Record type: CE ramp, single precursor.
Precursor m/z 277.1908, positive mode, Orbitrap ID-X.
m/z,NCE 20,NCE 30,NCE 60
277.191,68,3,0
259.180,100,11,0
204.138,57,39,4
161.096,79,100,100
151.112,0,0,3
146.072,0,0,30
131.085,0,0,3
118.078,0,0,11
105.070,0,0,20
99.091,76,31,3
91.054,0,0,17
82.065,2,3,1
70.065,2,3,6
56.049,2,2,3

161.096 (C11H13O+) becomes the base peak at high energy, while 259.180 (C16H23N2O+) holds that role at low energy.
ADDUCT: [M+H]+
FORMULA: C16H24N2O2
SMILES: CC(C)(C)c1ccc(C(=O)N2CCNCC(O)C2)cc1
